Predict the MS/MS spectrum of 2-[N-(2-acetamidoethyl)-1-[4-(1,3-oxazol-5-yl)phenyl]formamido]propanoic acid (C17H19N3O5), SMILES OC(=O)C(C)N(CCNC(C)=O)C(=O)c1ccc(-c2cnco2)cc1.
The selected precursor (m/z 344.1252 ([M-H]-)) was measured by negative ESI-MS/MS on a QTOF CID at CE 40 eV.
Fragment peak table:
m/z:
115.042, 127.088, 144.046, 215.083, 230.093, 272.105
Rel. Int.:
0.04, 0.03, 1.00, 0.19, 0.15, 0.02
assignment:
-, C6H11N2O-, C9H6NO-, C12H11N2O2-, C12H12N3O2-, C14H14N3O3-
Collision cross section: 186.1
